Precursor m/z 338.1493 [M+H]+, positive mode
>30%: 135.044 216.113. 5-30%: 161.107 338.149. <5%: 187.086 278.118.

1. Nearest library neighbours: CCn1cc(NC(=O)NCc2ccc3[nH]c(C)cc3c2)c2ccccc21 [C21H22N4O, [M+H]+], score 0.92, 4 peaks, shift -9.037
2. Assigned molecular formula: C19H19N3O3
3. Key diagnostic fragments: 135.044 = methylenedioxybenzyl or methoxybenzoyl
4. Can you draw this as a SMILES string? CCn1cc(NC(=O)NCc2ccc3c(c2)OCO3)c2ccccc21
5. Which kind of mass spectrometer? Orbitrap ID-X
6. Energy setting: NCE 20
